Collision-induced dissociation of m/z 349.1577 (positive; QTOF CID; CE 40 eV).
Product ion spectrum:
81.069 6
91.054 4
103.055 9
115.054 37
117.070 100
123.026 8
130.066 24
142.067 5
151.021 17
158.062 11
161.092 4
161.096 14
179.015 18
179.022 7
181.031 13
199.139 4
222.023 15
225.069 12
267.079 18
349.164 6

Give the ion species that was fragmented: [M+H]+. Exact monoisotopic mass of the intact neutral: 348.1508. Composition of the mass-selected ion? C18H25N2O3S+. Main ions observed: 267.079 C12H15N2O3S+; 179.015 C9H7O2S+; 130.066 C9H8N+; 117.070 C9H9+; 115.054 C9H7+. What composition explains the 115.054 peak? C9H7+. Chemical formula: C18H24N2O3S. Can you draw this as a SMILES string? C1(CC(=O)N2CCc3c(cccc3S(=O)(=O)N(C)C)C2)C=CCC1.
